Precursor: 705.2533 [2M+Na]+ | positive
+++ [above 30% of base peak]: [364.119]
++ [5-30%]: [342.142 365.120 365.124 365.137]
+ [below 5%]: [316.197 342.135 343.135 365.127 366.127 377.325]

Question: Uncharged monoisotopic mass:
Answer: 341.1310
Question: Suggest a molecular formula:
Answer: C17H19N5OS
Question: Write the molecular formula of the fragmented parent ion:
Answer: C34H38N10NaO2S2+
Question: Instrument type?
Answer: Bruker timsTOF Pro 2
Question: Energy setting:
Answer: stepped 20/40/60 eV
Question: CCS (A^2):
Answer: 258.9
